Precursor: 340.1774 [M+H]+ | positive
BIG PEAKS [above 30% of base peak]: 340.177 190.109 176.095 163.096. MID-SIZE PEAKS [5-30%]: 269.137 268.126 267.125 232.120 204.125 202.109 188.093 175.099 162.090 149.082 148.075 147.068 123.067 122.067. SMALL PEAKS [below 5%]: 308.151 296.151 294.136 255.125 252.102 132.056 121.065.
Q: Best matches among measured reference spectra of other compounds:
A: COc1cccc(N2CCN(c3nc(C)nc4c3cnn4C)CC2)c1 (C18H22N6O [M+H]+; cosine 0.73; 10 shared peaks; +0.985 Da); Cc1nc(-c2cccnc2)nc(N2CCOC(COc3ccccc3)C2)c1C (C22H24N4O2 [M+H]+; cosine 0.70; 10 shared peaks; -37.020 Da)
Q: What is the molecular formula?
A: C18H21N5O2
Q: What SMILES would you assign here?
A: COc1cccc(C2CN(c3nc(C)nc4c3cnn4C)CCO2)c1
Q: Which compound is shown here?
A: 4-{1,6-dimethyl-1H-pyrazolo[3,4-d]pyrimidin-4-yl}-2-(3-methoxyphenyl)morpholine
Q: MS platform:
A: Bruker timsTOF Pro 2
Q: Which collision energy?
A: 40 eV
Q: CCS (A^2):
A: 186.0
